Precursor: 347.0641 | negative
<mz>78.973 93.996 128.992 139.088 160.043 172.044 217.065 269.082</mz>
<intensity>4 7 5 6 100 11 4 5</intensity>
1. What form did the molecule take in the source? [M-H]-
2. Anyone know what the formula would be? C14H18ClFN2O3S
3. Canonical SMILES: CS(=O)(=O)NC1CCCC1CNC(=O)c1ccc(F)cc1Cl
4. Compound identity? 2-chloro-4-fluoro-N-[(2-methanesulfonamidocyclopentyl)methyl]benzamide
5. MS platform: Bruker timsTOF Pro 2
6. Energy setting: 40 eV
7. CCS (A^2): 194.0
